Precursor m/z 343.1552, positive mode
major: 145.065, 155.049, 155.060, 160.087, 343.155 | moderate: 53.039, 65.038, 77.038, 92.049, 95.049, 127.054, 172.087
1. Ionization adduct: [M+H]+
2. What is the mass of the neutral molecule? 342.1481
3. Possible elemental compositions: C21H18N4O (-0.4 ppm), C11H16F2N10O (+0.8 ppm), C10H23FN6O4S (-1.8 ppm), C18H19FN4O2 (-3.7 ppm), C12H27ClN4O3S (-3.8 ppm); 28 CHNOPSFCl formulas within 5 ppm
4. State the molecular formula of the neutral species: C21H18N4O
5. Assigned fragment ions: 160.087 C9H10N3+, 155.060 C10H7N2+, 155.049 C11H7O+, 127.054 C10H7+, 77.038 C6H5+
6. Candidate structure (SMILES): Cc1cc2ncc3c(n2n1)CCN(C(=O)c1cccc2ccccc12)C3
7. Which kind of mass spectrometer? Orbitrap ID-X, MSn scans merged into one pseudo-MS2
8. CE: merged NCE 20/40/45/60
